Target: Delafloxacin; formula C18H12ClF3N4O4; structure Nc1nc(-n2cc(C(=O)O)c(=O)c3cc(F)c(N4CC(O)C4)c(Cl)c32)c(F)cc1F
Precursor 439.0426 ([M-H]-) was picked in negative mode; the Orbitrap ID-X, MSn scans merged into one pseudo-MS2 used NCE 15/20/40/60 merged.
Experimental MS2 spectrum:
213.0462 (100) 257.0358 (23) 268.0320 (14) 293.0124 (55) 301.0518 (20) 339.0687 (22)(C17H9F2N4O2-) 383.0580 (7)(C18H9F2N4O4-) 403.0652 (8)(C18H10F3N4O4-)
